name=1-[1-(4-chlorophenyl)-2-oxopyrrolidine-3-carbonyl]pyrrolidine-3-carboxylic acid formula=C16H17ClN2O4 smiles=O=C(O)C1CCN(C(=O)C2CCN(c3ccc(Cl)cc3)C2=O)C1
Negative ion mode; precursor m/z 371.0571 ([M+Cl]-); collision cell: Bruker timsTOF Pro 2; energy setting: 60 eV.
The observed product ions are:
idx|m/z (Th)|RelativeIntensity|Ion
1|194.0354|6|
2|167.0494|5|
3|166.0420|4|C9H9ClN-
4|126.0124|6|C6H5ClN-
5|114.0560|100|C5H8NO2-
CCS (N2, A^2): 182.7
